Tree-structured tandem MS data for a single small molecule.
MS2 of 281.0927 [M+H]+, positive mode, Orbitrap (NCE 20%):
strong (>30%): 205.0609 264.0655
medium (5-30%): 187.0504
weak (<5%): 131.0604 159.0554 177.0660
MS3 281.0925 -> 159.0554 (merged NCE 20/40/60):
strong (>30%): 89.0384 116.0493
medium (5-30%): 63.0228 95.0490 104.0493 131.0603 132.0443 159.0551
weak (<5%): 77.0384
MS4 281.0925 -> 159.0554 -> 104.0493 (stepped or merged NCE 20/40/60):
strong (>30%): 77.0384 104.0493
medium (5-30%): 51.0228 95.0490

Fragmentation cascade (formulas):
C16H13N2O3+ -(C7H6O2)-> C9H7N2O+ -(C2HNO)-> C7H6N+
formula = C16H12N2O3
smiles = NC(=O)c1nc(-c2ccccc2)oc1Oc1ccccc1
